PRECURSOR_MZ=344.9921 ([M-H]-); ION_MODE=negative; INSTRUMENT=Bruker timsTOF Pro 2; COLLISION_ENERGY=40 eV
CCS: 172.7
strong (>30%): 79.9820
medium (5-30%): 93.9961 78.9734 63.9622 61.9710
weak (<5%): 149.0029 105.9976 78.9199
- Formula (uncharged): C12H15BrN2O3S
- What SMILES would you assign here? NS(=O)(=O)CCNC(=O)C1(c2ccc(Br)cc2)CC1
